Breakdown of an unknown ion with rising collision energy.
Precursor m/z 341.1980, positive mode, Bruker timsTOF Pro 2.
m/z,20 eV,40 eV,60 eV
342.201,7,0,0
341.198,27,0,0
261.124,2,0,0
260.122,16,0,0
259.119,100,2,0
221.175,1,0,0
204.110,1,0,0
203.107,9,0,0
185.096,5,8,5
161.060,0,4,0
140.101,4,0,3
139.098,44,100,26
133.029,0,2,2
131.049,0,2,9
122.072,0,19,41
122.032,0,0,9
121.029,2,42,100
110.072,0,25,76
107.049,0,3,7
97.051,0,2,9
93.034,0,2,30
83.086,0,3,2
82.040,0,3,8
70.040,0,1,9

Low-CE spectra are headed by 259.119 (C13H15N4O2+); high-CE spectra are headed by 121.029 (C7H5O2+).
- Ion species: [M+H]+
- Annotate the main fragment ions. 259.119 C13H15N4O2+, 139.098 C6H11N4+, 122.072 C6H8N3+, 121.029 C7H5O2+, 110.072 C5H8N3+, 93.034 C6H5O+
- State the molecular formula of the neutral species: C19H24N4O2
- In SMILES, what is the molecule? O=C(NCc1nncn1C1CC1)c1ccccc1OC1CCCCC1
